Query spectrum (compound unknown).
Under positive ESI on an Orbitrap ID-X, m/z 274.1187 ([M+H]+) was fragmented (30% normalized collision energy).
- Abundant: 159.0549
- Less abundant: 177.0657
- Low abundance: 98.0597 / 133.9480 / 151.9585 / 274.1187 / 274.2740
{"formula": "C14H15N3O3", "rdbe": "9", "smiles": "Cn1nc(C(=O)N2CCC(C(=O)O)C2)c2ccccc21"}
